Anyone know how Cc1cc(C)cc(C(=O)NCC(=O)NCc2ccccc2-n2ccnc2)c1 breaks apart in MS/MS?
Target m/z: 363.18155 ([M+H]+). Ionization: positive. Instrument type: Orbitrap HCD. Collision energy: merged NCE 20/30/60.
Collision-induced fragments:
79.05396: 90 (C6H7+)
103.05401: 54 (C8H7+)
105.06967: 413 (C8H9+)
123.08028: 351
133.06472: 999 (C9H9O+)
157.07602: 125 (C10H9N2+)
174.10265: 458 (C10H12N3+)
363.18145: 344 (C21H23N4O2+)
